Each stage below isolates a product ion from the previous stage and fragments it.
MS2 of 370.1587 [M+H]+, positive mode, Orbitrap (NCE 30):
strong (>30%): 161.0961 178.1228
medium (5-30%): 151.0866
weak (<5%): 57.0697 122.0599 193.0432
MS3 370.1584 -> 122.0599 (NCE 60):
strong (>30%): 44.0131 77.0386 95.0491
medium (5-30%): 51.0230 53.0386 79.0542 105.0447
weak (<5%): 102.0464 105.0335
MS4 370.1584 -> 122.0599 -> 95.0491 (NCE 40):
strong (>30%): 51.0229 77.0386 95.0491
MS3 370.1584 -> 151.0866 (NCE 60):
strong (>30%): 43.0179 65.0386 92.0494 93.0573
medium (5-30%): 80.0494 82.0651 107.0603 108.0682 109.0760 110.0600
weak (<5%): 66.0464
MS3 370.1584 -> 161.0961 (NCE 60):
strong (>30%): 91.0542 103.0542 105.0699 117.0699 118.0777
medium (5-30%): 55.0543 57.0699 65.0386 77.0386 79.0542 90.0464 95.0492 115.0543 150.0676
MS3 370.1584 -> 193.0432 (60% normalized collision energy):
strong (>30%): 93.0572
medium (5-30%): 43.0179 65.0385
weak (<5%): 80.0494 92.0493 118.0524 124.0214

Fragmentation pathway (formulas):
C20H24N3O2S+ -(C13H16N2OS)-> C7H8NO+ -(CHN)-> C6H7O+
C20H24N3O2S+ -(C12H13NOS)-> C8H11N2O+
C20H24N3O2S+ -(C9H11N3OS)-> C11H13O+
C20H24N3O2S+ -(C11H15NO)-> C9H9N2OS+
formula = C20H23N3O2S
class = Benzene and substituted derivatives / N-phenylthioureas
name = Tenovin-1
smiles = CC(=O)Nc1ccc(NC(=S)NC(=O)c2ccc(C(C)(C)C)cc2)cc1
